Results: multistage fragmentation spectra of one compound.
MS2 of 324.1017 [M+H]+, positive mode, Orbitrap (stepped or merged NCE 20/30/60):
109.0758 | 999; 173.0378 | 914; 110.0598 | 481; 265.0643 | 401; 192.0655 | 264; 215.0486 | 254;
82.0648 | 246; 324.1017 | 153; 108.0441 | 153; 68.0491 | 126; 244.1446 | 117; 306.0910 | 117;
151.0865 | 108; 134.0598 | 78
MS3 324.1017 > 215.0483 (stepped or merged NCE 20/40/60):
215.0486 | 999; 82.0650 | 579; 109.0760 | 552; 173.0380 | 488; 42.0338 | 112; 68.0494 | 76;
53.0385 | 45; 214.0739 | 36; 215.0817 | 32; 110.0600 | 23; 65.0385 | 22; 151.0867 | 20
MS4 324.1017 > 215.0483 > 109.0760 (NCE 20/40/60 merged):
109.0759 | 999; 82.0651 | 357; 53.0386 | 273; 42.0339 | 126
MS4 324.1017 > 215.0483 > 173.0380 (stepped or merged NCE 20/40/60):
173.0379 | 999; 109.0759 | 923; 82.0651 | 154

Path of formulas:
C14H18N3O4S+ -(C6H7NO)-> C8H11N2O3S+ -(C2H2O3S)-> C6H9N2+
C14H18N3O4S+ -(C6H7NO)-> C8H11N2O3S+ -(C2H2O)-> C6H9N2O2S+
What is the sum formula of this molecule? C14H17N3O4S
Putative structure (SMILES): CC1=NS(=O)(=O)NC(C)=C1CCC(=O)Nc1ccc(O)cc1
